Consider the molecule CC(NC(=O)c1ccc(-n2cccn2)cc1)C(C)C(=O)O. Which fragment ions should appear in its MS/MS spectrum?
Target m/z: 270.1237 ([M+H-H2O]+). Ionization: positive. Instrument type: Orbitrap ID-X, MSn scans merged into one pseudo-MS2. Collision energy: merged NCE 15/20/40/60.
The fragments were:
tall (>30%)	171.055 [C10H7N2O+]
medium (5-30%)	116.049 [C8H6N+],89.039 [C7H5+],143.060 [C9H7N2+],55.054 [C4H7+],142.053 [C9H6N2+],134.060,83.049 [C5H7O+]
